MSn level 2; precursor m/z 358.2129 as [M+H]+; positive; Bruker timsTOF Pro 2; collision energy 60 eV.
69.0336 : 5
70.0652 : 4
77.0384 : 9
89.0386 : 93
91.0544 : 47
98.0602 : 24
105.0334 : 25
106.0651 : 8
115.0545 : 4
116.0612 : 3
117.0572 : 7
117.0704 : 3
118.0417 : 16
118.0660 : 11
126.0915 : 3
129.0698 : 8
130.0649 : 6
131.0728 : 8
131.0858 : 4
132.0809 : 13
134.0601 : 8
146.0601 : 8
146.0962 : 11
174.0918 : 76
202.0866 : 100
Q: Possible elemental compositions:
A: C20H27N3O3 (+1.1 ppm), C17H31ClF3NO (+2.8 ppm), C18H24FN7 (-5.9 ppm), C20H27F4N (-6.5 ppm), C13H32N3O6P (+7.7 ppm); 40 CHNOPSFCl formulas within 10 ppm
Q: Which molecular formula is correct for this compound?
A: C20H27N3O3
Q: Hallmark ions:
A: 105.0334 = benzoyl; 91.0544 = benzyl/tropylium; 77.0384 = phenyl
Q: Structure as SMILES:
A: O=C1CCCN1Cc1ccc(C(=O)N2CCC(N3CCOCC3)C2)cc1
